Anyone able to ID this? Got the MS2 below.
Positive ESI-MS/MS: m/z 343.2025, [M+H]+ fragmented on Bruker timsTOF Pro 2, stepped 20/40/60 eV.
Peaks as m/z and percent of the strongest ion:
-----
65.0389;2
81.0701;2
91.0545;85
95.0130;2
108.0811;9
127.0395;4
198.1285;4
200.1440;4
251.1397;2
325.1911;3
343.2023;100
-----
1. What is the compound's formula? C20H26N2O3
2. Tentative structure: COC(=O)C1(C(=O)NC2CCC3CN(Cc4ccccc4)CC32)CC1
3. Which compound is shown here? methyl 1-({2-benzyl-octahydrocyclopenta[c]pyrrol-4-yl}carbamoyl)cyclopropane-1-carboxylate
